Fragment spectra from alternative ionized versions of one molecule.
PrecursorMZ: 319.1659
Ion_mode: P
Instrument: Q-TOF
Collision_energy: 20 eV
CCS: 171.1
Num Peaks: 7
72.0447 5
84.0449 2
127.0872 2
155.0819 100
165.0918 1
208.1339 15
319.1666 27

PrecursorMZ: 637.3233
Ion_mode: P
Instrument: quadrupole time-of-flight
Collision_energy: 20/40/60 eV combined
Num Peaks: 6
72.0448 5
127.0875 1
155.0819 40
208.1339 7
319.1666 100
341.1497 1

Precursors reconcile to 318.1586 from 319.1659 as [M+H]+; 318.1580 from 637.3233 as [2M+H]+.
Neutral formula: C17H22N2O4
Peak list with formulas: from the [M+H]+ precursor, 208.1339 C12H18NO2+, 155.0819 C7H11N2O2+, 72.0447 C3H6NO+
Inferred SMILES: CC1(C)Cc2cccc(OCCNC(=O)C3CCC(=O)N3)c2O1
